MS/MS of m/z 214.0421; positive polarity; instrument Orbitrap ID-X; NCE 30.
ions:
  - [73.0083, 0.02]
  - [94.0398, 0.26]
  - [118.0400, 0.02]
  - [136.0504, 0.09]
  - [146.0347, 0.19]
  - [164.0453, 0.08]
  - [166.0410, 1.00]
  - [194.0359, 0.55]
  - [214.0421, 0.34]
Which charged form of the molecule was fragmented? [M+H]+
Provide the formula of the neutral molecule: C8H5F2N3O2
What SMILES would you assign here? O=C(O)c1cnc2ccnn2c1C(F)F
